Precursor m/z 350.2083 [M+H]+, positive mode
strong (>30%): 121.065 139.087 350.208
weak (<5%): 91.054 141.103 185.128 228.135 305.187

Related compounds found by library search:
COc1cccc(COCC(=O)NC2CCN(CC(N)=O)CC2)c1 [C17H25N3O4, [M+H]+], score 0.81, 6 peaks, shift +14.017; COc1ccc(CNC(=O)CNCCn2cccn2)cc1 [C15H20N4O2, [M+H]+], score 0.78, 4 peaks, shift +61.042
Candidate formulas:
C18H33ClFNS (+1.1 ppm), C18H27N3O4 (+2.5 ppm), C13H25F2N7O2 (-7.9 ppm); 29 CHNOPSFCl formulas within 10 ppm
Which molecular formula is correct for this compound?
C18H27N3O4
Losses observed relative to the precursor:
CH3NO (formamide (or NH3 + CO)) to 305.187
Anyone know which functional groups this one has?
amide, methoxy, tertiary amine, benzene ring, piperidine
Suggested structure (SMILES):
COc1cccc(COC(C)C(=O)NC2CCN(CC(N)=O)CC2)c1
Instrument:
Bruker timsTOF Pro 2
Collision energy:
20 eV
CCS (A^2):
182.5
